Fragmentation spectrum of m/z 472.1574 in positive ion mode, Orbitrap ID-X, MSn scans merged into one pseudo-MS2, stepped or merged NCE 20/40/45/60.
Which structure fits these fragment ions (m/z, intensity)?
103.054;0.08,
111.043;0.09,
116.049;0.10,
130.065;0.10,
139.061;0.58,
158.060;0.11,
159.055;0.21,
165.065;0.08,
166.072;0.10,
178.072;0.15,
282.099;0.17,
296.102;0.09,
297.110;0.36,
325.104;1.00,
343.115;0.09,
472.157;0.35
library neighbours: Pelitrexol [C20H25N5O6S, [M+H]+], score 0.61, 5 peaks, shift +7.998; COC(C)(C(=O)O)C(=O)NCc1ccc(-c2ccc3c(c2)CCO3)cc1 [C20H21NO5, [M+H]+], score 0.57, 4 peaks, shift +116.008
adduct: [M+H]+
candidate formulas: C20H21N7O7 (-0.3 ppm), C20H25Cl2F2N7 (-3.3 ppm), C25H27Cl2N3O2 (+4.4 ppm), C24H27ClN3O3P (+4.8 ppm); 146 CHNOPSFCl formulas within 5 ppm
formula: C20H21N7O7
fragments: 325.104 C15H13N6O3+; 297.110 C14H13N6O2+; 139.061 C5H7N4O+
rdbe: 14
smiles: Nc1nc(=O)c2c([nH]1)NCC1CN(c3ccc(C(=O)NC(CCC(=O)O)C(=O)O)cc3)C(=O)N21
